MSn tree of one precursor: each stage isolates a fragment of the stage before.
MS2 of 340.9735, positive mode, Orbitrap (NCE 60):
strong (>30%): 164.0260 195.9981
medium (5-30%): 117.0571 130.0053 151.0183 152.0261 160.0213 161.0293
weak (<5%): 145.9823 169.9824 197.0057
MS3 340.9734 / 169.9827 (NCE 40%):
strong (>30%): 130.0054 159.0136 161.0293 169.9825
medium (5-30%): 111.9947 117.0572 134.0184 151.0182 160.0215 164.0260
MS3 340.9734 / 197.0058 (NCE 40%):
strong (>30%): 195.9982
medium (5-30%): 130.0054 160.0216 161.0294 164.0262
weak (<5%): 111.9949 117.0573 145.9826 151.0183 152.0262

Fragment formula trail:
C14H11Cl2N2S2+, minus C5H3ClNS gives C9H8ClNS+
Adduct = [M+H]+
Formula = C14H10Cl2N2S2
Smiles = Clc1ccc(SCC#CCSc2ccc(Cl)cn2)nc1
